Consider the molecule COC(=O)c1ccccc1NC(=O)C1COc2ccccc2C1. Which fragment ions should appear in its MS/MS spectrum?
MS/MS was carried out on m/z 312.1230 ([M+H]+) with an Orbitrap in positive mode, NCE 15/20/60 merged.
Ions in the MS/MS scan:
55.0175 / 4 C3H3O+ | 79.0412 / 2 | 79.0538 / 4 C6H7+ | 91.0536 / 2 C7H7+ | 103.0538 / 3 C8H7+ | 105.0694 / 67 C8H9+ | 107.0486 / 3 C7H7O+ | 120.0440 / 22 C7H6NO+ | 132.0441 / 2 C8H6NO+ | 133.0645 / 31 C9H9O+ | 146.0596 / 3 C9H8NO+ | 152.0705 / 15 C8H10NO2+ | 174.0549 / 25 C10H8NO2+ | 179.0702 / 6 | 280.0968 / 100 C17H14NO3+ | 312.1200 / 10
